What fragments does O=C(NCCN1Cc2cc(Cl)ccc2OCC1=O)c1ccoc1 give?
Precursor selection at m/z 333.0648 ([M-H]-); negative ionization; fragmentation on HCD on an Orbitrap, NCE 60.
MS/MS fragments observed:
- (41.9980 | 100)
- (110.0240 | 33)
- (140.0026 | 42)
